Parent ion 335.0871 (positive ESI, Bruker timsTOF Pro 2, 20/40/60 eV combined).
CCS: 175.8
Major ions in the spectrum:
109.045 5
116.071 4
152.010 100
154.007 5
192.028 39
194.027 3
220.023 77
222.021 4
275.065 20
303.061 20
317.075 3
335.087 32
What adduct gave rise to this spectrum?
[M+H]+
MONOISOTOPIC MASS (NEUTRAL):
334.0787
Precursor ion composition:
C16H16FN2O3S+
Characteristic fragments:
109.045 = fluorobenzyl
Q: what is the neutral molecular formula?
C16H15FN2O3S
RDBE:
10
Substructures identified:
ester, amide, methoxy, benzene ring, thiazole, aryl fluoride
What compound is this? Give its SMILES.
O=C(Cc1nc(-c2ccc(F)cc2)cs1)NC1(C(=O)OC)CC1
